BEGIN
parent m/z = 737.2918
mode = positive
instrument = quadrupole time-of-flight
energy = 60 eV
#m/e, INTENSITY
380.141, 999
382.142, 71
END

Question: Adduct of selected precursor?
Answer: [2M+Na]+
Question: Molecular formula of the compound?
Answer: C19H23N3O2S
